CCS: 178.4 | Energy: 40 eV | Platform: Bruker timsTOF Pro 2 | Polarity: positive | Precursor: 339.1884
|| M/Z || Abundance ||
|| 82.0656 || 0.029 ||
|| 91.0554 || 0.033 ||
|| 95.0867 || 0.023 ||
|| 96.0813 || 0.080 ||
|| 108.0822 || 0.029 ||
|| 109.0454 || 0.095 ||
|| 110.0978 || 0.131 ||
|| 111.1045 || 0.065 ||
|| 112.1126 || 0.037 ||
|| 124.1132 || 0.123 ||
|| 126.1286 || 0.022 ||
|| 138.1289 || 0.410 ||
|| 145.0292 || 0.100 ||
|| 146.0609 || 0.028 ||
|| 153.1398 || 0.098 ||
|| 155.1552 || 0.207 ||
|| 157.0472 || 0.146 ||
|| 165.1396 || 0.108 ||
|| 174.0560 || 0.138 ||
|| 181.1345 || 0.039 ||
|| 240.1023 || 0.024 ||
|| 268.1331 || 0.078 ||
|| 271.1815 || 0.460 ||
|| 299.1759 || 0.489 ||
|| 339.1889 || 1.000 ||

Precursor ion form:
[M+H]+
State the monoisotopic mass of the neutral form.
338.1806
Best-matching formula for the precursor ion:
C18H25F2N2O2+
Propose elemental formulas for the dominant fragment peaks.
299.1759 C18H23N2O2+, 174.0560 C10H8NO2+, 157.0472 C8H7F2O+, 155.1552 C9H19N2+, 138.1289 C9H16N+
What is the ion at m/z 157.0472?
C8H7F2O+
Product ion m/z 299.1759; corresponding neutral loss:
F2H2
Candidate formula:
C18H24F2N2O2
Rings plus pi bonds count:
7
Functional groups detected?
amide, tertiary amine, benzene ring, piperidine, pyrrolidine
Proposed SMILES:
c1ccc(CC(=O)N2CCC3(CCN(C)CC3)C2)c(OC(F)F)c1
